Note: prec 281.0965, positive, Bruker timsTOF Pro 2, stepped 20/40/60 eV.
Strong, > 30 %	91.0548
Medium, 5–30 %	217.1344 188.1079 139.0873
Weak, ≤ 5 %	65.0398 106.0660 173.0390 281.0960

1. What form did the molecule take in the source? [M+H]+
2. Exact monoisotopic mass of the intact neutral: 280.0882
3. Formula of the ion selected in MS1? C13H17N2O3S+
4. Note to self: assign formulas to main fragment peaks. 91.0548 C7H7+
5. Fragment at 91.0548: C7H7+
6. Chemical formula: C13H16N2O3S
7. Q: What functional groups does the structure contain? sulfonamide, benzene ring
8. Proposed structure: CC(C)c1cc(NS(=O)(=O)Cc2ccccc2)no1
